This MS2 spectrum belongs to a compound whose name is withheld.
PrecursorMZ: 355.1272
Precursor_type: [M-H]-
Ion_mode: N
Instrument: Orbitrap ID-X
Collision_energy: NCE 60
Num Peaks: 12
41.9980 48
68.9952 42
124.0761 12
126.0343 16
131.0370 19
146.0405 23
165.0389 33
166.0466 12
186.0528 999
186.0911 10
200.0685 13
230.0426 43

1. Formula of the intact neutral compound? C17H19F3N2O3
2. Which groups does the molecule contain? carboxylic acid, amide, pyridine, piperidine, trifluoromethyl
3. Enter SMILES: O=C(O)CC1CCCN(C(=O)c2cc(C3CC3)nc(C(F)(F)F)c2)C1
